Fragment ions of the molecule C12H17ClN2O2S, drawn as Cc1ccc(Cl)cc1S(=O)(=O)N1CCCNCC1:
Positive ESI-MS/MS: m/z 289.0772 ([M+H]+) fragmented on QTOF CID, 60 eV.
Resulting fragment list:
intense (>30%): 99.0918. moderate (5-30%): 68.0494, 70.0650, 85.0762, 89.0385, 125.0151. faint (<5%): 71.0597, 99.0002.
